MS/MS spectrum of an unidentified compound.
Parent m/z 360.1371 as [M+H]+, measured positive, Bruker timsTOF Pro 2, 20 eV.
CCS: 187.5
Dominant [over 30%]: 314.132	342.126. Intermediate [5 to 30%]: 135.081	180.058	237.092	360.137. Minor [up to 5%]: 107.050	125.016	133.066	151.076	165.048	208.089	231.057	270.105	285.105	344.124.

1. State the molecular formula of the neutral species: C20H22ClNO3
2. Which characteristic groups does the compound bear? amide, alcohol, benzene ring, aryl chloride
3. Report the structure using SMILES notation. CC(Oc1cccc(CO)c1)C(=O)N1CC(Cc2ccccc2Cl)C1
